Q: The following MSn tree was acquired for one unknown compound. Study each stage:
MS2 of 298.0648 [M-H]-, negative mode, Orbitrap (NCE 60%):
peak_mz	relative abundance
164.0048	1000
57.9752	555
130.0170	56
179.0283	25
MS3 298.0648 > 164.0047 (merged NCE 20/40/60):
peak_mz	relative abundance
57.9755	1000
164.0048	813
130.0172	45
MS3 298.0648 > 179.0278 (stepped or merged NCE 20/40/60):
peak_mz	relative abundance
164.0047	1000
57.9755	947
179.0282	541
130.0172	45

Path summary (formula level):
C15H12N3O2S- -(C8H8NO)-> C7H4N2OS-
C15H12N3O2S- -(C7H5NO)-> C8H7N2OS-
1. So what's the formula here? C15H13N3O2S
2. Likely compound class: Benzene and substituted derivatives / N-phenylureas
3. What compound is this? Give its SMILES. COc1ccc2nc(NC(=O)Nc3ccccc3)sc2c1
4. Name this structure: Frentizole
